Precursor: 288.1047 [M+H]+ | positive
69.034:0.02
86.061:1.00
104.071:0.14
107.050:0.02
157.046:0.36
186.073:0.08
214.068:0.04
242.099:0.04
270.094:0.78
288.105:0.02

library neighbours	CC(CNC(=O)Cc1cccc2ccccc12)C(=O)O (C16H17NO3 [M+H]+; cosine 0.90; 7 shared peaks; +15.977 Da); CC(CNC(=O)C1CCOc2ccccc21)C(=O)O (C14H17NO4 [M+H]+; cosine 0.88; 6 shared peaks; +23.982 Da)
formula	C13H15F2NO4
precursor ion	C13H16F2NO4+
neutral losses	H2O (water) to 270.094
rdbe	6
groups	carboxylic acid, amide, benzene ring
smiles	C(F)(F)Oc1ccc(CC(=O)NCC(C)C(=O)O)cc1
instrument	Bruker timsTOF Pro 2
collision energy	20 eV
ccs	164.4
